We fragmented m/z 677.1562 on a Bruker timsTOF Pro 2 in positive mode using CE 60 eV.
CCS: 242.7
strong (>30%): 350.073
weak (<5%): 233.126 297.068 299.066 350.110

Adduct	[2M+Na]+
Formula	C14H12F3N3O3
Rdbe	9
